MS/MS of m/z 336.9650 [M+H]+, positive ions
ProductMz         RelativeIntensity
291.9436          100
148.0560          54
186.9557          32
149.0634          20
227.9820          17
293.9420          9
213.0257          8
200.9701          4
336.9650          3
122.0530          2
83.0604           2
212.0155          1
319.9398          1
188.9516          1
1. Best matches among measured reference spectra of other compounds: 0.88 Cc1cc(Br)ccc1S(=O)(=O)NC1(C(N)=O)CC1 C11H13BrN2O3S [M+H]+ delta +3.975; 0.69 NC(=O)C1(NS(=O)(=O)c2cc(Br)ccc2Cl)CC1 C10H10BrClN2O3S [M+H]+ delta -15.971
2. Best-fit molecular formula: C10H10BrFN2O3S
3. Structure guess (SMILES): c1(Br)ccc(F)cc1S(=O)(=O)NC1(C(N)=O)CC1
4. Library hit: 1-(2-bromo-5-fluorobenzenesulfonamido)cyclopropane-1-carboxamide
5. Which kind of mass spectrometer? Bruker timsTOF Pro 2
6. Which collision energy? 20 eV
7. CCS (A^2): 159.1
